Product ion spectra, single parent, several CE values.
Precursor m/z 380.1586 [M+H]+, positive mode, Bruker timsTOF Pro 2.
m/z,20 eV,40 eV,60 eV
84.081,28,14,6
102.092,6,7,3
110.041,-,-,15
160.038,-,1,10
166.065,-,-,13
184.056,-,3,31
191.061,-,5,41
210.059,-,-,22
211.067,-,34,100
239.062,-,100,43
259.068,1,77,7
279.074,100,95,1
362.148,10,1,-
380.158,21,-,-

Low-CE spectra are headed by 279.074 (C14H10F3N2O+); high-CE spectra are headed by 211.067 (C13H8FN2+).
- List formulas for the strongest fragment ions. 279.074 C14H10F3N2O+; 259.068 C14H9F2N2O+; 239.062 C14H8FN2O+; 211.067 C13H8FN2+; 210.059 C13H7FN2+; 191.061 C13H7N2+; 166.065 C12H8N+; 110.041 C6H5FN+
- Which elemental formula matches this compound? C19H20F3N3O2
- Give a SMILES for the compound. O=C(c1ccccc1NCc1cccnc1C(F)(F)F)N1CCCC1CO
- What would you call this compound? {1-[2-({[2-(trifluoromethyl)pyridin-3-yl]methyl}amino)benzoyl]pyrrolidin-2-yl}methanol
